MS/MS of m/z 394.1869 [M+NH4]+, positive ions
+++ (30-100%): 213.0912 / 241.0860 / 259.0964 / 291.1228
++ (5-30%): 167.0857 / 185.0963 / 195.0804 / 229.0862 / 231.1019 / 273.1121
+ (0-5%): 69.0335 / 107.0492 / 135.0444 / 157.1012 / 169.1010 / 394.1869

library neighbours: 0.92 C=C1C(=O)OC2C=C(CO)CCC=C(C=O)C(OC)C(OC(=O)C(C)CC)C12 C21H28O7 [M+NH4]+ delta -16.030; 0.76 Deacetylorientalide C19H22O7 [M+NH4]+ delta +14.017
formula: C20H24O7
fragments: 291.1228 C16H19O5+, 273.1121 C16H17O4+, 259.0964 C15H15O4+, 241.0860 C15H13O3+, 231.1019 C14H15O3+, 229.0862 C14H13O3+, 213.0912 C14H13O2+, 185.0963 C13H13O+
rdbe: 9
class: Terpene lactones
smiles: C=C(C)C(=O)OC1C(C=O)=CCCC(CO)=CC2OC(=O)C(=C)C2C1OC
instrument: Orbitrap ID-X
collision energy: NCE 15%
